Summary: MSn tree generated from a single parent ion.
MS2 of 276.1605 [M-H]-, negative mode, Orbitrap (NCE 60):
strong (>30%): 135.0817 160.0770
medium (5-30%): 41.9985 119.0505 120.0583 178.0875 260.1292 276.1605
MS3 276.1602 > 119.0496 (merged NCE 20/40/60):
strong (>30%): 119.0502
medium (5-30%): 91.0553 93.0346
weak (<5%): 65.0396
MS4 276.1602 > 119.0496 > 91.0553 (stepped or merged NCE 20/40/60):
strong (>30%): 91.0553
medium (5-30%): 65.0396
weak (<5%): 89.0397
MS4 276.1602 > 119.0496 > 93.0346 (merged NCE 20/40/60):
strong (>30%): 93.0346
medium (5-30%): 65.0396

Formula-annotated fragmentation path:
C16H22NO3- -(C8H15NO2)-> C8H7O- -(CO)-> C7H7-
C16H22NO3- -(C8H15NO2)-> C8H7O- -(C2H2)-> C6H5O-
- Top-ranked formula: C16H23NO3
- Inferred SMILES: CC(C)c1ccc(C(=O)NC2CCCCC2O)c(O)c1
